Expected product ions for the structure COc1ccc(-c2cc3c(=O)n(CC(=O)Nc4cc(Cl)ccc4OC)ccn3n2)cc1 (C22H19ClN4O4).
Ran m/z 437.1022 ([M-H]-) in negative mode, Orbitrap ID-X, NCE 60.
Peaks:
strong (>30%): 158.0490 167.9856 225.0545 239.0710
